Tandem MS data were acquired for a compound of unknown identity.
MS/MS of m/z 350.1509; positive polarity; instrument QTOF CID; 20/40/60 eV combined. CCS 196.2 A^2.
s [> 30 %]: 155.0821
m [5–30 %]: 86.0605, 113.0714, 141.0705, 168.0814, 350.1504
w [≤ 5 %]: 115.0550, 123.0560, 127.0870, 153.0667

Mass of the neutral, [M+H]+ basis: 350.1509 - 1.0073 = 349.1436 Da
The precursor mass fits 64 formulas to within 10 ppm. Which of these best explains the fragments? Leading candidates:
C17H20FN3O4 -0.5 ppm, 100%
C13H19N9OS +0.8 ppm, 100%
C20H19N3O3 +2.8 ppm, 100%
Candidate C20H19N3O3 preferred (+2.8 ppm, RDBE 13); candidates such as C17H20FN3O4 achieve the same coverage only with more heteroatom kinds.
Consistent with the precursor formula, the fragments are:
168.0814 C12H10N+, loss of C8H10N2O3
155.0821 C7H11N2O2+, loss of C13H9NO
153.0667 C7H9N2O2+, loss of C13H11NO
127.0870 C6H11N2O+, loss of C14H9NO2
123.0560 C6H7N2O+, loss of C14H13NO2
113.0714 C5H9N2O+, loss of C15H11NO2
Confirmed: Cc1noc(C)c1N(C)C(=O)C(=O)Nc1ccc(-c2ccccc2)cc1 (C20H19N3O3).
